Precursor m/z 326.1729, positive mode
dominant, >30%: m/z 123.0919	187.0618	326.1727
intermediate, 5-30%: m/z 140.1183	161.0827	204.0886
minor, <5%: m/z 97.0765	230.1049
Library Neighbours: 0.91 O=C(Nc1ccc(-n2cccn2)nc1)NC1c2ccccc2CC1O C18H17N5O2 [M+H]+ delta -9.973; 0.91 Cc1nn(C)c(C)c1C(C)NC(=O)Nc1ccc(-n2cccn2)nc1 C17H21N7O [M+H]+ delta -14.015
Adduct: [M+H]+
Neutral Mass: 325.1651
Formula: C16H19N7O
Smiles: Cc1c(C(C)NC(=O)Nc2ccc(-n3cccn3)nc2)cnn1C
Instrument: Bruker timsTOF Pro 2
Collision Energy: 20 eV
Ccs: 181.1
